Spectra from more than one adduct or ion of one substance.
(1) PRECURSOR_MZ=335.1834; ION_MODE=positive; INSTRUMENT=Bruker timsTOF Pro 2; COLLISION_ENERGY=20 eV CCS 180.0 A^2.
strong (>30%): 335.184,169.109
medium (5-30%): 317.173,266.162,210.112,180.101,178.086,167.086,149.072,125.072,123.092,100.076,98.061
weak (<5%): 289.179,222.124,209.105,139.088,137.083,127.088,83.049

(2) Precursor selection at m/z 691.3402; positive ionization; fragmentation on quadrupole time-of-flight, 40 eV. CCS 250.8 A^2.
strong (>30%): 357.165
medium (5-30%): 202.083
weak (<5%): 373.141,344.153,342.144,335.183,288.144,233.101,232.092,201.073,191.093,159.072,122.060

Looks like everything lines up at 334.1761 from 335.1834 as [M+H]+, 334.1755 from 691.3402 as [2M+Na]+ neutral.
Q: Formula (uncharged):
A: C15H22N6O3
Q: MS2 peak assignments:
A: from the [M+H]+ precursor, 169.109 C7H13N4O+, 125.072 C6H9N2O+, 123.092 C7H11N2+, 100.076 C5H10NO+, 98.061 C5H8NO+
Q: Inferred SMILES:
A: COC1CC(c2ncn[nH]2)N(C(=O)COc2c(C)nn(C)c2C)C1
